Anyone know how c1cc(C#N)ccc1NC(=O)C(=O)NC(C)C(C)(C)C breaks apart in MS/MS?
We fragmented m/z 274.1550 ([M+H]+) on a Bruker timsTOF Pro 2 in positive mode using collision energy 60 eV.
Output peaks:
Big peaks:
90.0346 / 145.0399
Mid-size peaks:
102.0346 / 117.0453 / 118.0297
Small peaks:
75.0233 / 92.0497 / 119.0604
CCS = 183.0
